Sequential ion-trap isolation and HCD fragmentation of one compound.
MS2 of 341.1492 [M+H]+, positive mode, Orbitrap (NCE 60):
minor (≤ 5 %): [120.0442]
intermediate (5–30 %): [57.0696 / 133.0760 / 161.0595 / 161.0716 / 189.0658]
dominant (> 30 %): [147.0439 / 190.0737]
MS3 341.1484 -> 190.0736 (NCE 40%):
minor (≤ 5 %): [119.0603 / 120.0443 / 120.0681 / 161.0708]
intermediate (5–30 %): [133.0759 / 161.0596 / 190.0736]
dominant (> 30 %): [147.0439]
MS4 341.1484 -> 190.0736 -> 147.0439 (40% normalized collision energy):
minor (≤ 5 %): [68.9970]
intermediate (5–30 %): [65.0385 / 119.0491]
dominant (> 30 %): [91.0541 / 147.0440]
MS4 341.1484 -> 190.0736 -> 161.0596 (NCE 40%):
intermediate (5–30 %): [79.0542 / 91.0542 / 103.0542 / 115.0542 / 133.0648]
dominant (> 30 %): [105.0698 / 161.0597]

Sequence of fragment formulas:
C19H21N2O4+ -(C9H11O2)-> C10H10N2O2+ -(CH3N2)-> C9H7O2+
C19H21N2O4+ -(C9H11O2)-> C10H10N2O2+ -(HN2)-> C10H9O2+
What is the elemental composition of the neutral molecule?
C19H20N2O4
Give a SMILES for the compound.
CCOc1ccc(-c2n[nH]c(C)c2Oc2cccc(OC)c2)c(O)c1
